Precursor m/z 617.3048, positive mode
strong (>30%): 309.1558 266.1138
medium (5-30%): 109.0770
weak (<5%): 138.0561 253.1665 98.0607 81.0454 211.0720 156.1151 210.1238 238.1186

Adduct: [2M+H]+. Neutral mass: 308.1485. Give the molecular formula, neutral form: C14H20N4O4. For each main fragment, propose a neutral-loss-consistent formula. 309.1558 C14H21N4O4+, 266.1138 C12H16N3O4+, 109.0770 C6H9N2+. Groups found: amide; lactam. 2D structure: CCc1noc(COC2CN(C(=O)C3CC(=O)N(C)C3)C2)n1. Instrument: Bruker timsTOF Pro 2. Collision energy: stepped 20/40/60 eV. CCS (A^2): 238.9.
